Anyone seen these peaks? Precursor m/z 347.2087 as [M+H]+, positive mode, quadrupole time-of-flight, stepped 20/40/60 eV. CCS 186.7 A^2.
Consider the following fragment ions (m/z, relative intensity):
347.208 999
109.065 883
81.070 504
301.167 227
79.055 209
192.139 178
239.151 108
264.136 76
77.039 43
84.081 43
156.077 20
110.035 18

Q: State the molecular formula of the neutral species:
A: C18H26N4O3
Q: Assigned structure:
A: C1(C(=O)N2CCC(n3[nH]cc(C(=O)OCC)c3=N)CC2)=CCCCC1
